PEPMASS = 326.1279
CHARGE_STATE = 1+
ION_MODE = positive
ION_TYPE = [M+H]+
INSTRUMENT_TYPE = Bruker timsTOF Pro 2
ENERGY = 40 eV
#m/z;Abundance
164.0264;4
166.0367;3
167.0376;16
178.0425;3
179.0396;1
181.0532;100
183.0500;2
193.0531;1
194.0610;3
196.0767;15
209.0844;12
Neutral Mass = 325.1193
Fragments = 209.0844 C11H14ClN2+; 181.0532 C9H10ClN2+; 167.0376 C8H8ClN2+; 164.0264 C9H7ClN+
Formula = C15H20ClN3O3
Groups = ester; amide; methoxy; aniline nitrogen; benzene ring; aryl chloride
Smiles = COC(=O)CNC(=O)CN1CCCN(C)c2ccc(Cl)cc21
Name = methyl 2-[2-(8-chloro-5-methyl-2,3,4,5-tetrahydro-1H-1,5-benzodiazepin-1-yl)acetamido]acetate
